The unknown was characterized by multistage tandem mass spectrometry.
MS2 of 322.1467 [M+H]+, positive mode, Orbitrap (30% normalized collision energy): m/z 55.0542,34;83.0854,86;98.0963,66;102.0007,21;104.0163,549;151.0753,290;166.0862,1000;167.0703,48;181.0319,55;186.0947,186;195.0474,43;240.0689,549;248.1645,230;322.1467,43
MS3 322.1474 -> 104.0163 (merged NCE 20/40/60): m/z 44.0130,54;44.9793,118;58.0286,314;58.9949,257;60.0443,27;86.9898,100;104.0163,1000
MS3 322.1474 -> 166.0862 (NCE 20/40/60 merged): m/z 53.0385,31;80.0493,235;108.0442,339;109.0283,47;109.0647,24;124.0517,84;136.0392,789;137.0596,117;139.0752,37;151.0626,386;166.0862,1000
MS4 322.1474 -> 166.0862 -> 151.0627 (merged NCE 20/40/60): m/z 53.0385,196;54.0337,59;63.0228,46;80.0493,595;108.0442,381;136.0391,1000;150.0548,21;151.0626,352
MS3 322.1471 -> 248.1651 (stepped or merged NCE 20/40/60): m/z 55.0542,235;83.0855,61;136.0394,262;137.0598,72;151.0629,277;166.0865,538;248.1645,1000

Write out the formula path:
C17H24NO3S+ -(C14H18O2)-> C3H6NOS+
C17H24NO3S+ -(C8H12OS)-> C9H12NO2+ -(CH3)-> C8H9NO2+
C17H24NO3S+ -(C2H2OS)-> C15H22NO2+
FORMULA: C17H23NO3S
SMILES: COc1ccc(OC)c(C2SCC(=O)N2C2CCCCC2)c1
